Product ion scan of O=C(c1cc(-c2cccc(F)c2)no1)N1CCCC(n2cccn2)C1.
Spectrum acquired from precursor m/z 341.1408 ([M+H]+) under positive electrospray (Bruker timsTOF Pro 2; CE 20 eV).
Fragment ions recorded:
84.081 : 5.7; 162.036 : 12.5; 273.104 : 100.0; 341.142 : 92.7
CCS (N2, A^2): 182.7
